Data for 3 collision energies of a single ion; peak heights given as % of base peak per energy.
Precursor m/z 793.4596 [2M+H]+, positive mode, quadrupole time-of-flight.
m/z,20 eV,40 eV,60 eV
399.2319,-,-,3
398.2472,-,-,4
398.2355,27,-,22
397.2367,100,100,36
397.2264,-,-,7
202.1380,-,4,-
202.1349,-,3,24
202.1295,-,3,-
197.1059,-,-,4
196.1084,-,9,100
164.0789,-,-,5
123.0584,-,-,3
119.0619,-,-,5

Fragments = 202.1349 C12H16N3+, 196.1084 C9H14N3O2+
Formula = C21H28N6O2
Smiles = COCCn1nc(C)c(NC(=O)N2CCC(c3c[nH]c4ncccc34)CC2)c1C
